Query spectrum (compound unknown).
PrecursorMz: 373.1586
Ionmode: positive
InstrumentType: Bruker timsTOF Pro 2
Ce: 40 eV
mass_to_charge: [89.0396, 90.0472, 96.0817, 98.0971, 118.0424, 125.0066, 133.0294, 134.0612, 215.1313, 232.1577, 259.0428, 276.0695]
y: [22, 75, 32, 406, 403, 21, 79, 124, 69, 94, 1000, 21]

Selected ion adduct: [M+H]+
Monoisotopic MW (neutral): 372.1508
Elemental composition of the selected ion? C20H25N2O3S+
Write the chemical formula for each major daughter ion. 259.0428 C14H11O3S+; 232.1577 C14H20N2O+; 215.1313 C14H17NO+; 134.0612 C8H8NO+; 118.0424 C8H6O+; 98.0971 C6H12N+; 96.0817 C6H10N+; 90.0472 C7H6+
What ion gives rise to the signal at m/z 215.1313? C14H17NO+
m/z 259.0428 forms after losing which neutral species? C6H14N2
Suggest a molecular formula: C20H24N2O3S
Compute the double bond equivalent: 10
Substructures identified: amide; secondary amine; benzene ring; piperidine
What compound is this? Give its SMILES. O=C(NC1CCNC(C)C1)c1cccc(CS(=O)(=O)c2ccccc2)c1
What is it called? 3-[(benzenesulfonyl)methyl]-N-(2-methylpiperidin-4-yl)benzamide
